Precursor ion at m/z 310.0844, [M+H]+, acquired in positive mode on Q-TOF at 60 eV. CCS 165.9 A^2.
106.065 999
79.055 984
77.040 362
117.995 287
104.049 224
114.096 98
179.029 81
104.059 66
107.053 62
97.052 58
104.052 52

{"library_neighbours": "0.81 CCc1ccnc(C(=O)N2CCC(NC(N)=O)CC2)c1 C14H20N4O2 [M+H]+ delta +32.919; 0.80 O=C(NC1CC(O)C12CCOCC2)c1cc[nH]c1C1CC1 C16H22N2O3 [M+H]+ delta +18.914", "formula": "C13H15N3O4S", "smiles": "S(=O)(=O)(NC(C(N)=O)c1ccccc1)c1c(C)noc1C"}
